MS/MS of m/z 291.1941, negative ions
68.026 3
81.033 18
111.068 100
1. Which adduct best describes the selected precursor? [M-H]-
2. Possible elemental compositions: C16H27F3O (-0.1 ppm), C14H24N6O (+0.7 ppm), C13H29ClN4O (-5.5 ppm), C16H30F2S (-7.7 ppm), C18H28O3 (-8.4 ppm); 12 CHNOPSFCl formulas within 10 ppm
3. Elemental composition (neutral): C14H24N6O
4. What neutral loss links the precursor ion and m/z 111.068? C10H16N2O
5. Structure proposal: C=C(C)CN1CCC(NC(=O)N(C)Cc2nnc[nH]2)CC1
6. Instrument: Bruker timsTOF Pro 2
7. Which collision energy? 40 eV
8. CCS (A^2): 173.7
